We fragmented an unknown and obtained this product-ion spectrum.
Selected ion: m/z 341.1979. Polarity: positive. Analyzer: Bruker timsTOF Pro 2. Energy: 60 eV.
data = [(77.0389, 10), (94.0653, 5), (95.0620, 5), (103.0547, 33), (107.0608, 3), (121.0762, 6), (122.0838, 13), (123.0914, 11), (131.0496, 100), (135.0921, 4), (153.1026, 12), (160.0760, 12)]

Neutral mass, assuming [M+H]+: 341.1979 - 1.0073 = 340.1906 Da.
39 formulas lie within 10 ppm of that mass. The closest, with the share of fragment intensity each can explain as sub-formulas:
C16H25FN4O3 -1.3 ppm, 100%
C19H24N4O2 +2.1 ppm, 98%
C17H29N2O3P -2.8 ppm, 100%
C12H21FN10O +6.6 ppm, 100%
Result: C19H24N4O2 (+2.1 ppm, RDBE 10). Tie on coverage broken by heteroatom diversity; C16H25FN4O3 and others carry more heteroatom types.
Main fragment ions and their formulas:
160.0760 C10H10NO+, loss of C9H15N3O
153.1026 C8H13N2O+, loss of C11H12N2O
131.0496 C9H7O+, loss of C10H18N4O
123.0914 C7H11N2+, loss of C12H14N2O2
122.0838 C7H10N2+, loss of C12H15N2O2
103.0547 C8H7+, loss of C11H18N4O2
77.0389 C6H5+, loss of C13H20N4O2; phenyl
Correct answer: Cn1nccc1C1OCCC1CNCc1ccc2c(c1)C(=O)NCC2 with formula C19H24N4O2
